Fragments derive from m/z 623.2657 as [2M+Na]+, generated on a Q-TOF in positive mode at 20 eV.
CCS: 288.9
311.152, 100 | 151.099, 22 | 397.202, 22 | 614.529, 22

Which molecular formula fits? C16H17FN4O
Key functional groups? amide, aniline nitrogen, benzene ring, piperidine, aryl fluoride
Tentative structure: O=C(NC1CCCN(c2cccc(F)c2)C1)c1cnccn1
